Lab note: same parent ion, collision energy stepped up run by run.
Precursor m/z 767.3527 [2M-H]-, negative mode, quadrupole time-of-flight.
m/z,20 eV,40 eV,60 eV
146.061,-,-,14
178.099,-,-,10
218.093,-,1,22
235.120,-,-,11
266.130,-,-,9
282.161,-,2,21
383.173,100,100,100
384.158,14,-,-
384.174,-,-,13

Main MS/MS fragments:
383.173 C20H23N4O4-; 282.161 C17H20N3O-; 235.120 C11H15N4O2-; 218.093 C11H12N3O2-; 178.099 C9H12N3O-; 146.061 C9H8NO-
Predicted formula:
C20H24N4O4
Predicted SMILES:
CN(Cc1ccc(C(=O)O)cc1)C(=O)C1CCC(=O)N(C)C1c1cnn(C)c1
